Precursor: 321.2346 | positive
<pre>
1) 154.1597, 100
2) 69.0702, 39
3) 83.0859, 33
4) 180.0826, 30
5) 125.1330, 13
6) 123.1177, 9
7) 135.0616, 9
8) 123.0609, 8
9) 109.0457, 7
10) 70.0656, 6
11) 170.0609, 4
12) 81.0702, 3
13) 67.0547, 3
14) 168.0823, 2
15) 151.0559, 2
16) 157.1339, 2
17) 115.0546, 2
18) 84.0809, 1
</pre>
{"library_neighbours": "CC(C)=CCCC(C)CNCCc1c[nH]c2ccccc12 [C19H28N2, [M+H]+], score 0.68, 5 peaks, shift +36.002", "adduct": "[M+H]+", "candidate_formulas": "C21H33Cl (+0.8 ppm), C18H34ClFO (-2.8 ppm), C19H29FN2O (+2.9 ppm), C14H32N4O2S (+8.5 ppm), C18H37ClS (-9.8 ppm); 12 CHNOPSFCl formulas within 10 ppm", "formula": "C19H29FN2O", "fragments": "180.0826 C10H11FNO+, 154.1597 C10H20N+, 125.1330 C9H17+, 83.0859 C6H11+, 69.0702 C5H9+", "diagnostic_ions": "109.0457 = fluorobenzyl", "groups": "amide, secondary amine, benzene ring, aryl fluoride", "name": "2-[(4-fluorophenyl)methyl]-3-{[4-(propan-2-yl)cyclohexyl]amino}propanamide", "smiles": "C(c1ccc(F)cc1)C(CNC1CCC(C(C)C)CC1)C(N)=O", "instrument": "Bruker timsTOF Pro 2", "collision_energy": "40 eV", "ccs": "175.3"}
